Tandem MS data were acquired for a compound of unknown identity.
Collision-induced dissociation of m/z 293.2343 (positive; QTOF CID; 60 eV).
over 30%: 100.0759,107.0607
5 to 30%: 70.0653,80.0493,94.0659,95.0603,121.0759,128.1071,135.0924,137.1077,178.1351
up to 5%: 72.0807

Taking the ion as [M+H]+, the neutral mass is 293.2343 - 1.0073 = 292.2270 Da.
With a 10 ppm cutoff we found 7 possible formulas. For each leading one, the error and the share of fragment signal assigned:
C13H29FN4O2 -1.5 ppm, 59%
C16H28N4O +2.4 ppm, 100%
C9H25FN10 +7.7 ppm, 59%
Most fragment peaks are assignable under C16H28N4O, so it is kept (+2.4 ppm, RDBE 5).
Fragment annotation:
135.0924 C8H11N2+, loss of C8H18N2O
128.1071 C7H14NO+, loss of C9H15N3
107.0607 C6H7N2+, loss of C10H22N2O
100.0759 C5H10NO+, loss of C11H19N3; methylene-morpholinium
70.0653 C4H8N+, loss of C12H21N3O
ID: Cn1nccc1C1CCN(CCCN2CCOCC2)CC1  FORMULA: C16H28N4O
